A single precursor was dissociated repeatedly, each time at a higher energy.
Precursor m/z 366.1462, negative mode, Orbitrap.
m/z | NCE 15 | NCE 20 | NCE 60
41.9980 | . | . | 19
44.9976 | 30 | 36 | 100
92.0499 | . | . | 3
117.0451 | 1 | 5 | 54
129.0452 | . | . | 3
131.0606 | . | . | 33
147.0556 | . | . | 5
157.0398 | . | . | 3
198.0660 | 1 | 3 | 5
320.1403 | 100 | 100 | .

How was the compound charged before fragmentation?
[M+HCOO]-
Formula:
C19H19N3O2
Any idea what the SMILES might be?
O=C(Cn1cnc2ccccc21)NCC1Cc2ccccc2CO1
